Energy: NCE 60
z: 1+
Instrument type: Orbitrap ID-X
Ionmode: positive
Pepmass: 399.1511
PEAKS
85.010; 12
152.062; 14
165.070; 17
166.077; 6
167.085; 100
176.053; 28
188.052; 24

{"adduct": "[M+H]+", "precursor_ion": "C25H23N2OS+", "fragments": "188.052 C11H10NS+, 176.053 C10H10NS+, 167.085 C13H11+", "formula": "C25H22N2OS", "rdbe": "16", "groups": "amide, benzene ring, thiazole", "smiles": "O=C(NCCc1csc(-c2ccccc2)n1)C(c1ccccc1)c1ccccc1", "name": "2,2-diphenyl-N-[2-(2-phenyl-1,3-thiazol-4-yl)ethyl]acetamide"}
